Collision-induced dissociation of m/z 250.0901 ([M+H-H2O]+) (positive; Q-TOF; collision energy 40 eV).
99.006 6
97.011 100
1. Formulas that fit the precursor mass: C13H17NO3S (+1.8 ppm), C11H19F2NS2 (+2.6 ppm), C8H18ClN5OS (+5.0 ppm); 16 CHNOPSFCl formulas within 10 ppm
2. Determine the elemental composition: C13H17NO3S
3. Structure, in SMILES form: O=C(O)C1CCCC(C(=O)NCc2ccsc2)C1
